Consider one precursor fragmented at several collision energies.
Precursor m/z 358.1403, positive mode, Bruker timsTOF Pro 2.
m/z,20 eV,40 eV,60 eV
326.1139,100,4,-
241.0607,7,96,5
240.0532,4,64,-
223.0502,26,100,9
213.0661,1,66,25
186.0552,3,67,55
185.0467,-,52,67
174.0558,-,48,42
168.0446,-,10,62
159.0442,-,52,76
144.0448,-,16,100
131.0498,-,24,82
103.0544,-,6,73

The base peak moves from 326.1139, C17H16N3O4+, at the lowest energy to 144.0448, C9H6NO+, at the highest.
ADDUCT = [M+H]+
FORMULA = C18H19N3O5
SMILES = COCc1c(C(=O)NC2COCC2Oc2cn[nH]c2)oc2ccccc12
NAME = 3-(methoxymethyl)-N-[(3S,4S)-4-(1H-pyrazol-4-yloxy)oxolan-3-yl]-1-benzofuran-2-carboxamide
